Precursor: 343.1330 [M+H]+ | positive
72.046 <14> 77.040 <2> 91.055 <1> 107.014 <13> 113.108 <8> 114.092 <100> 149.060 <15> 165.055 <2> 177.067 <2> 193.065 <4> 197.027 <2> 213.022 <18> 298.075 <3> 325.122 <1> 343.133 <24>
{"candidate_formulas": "C15H19F5O3 (+0.8 ppm), C15H22N2O5S (+2.3 ppm), C17H24Cl2N2O (-2.5 ppm), C17H23ClO5 (+6.8 ppm), C12H24Cl2N4O3 (+9.3 ppm); 74 CHNOPSFCl formulas within 10 ppm", "formula": "C15H22N2O5S", "smiles": "CN(C)C(=O)CCCNS(=O)(=O)c1ccc2c(c1)OCCCO2", "instrument": "Bruker timsTOF Pro 2", "collision_energy": "20/40/60 eV combined", "ccs": "181.5"}
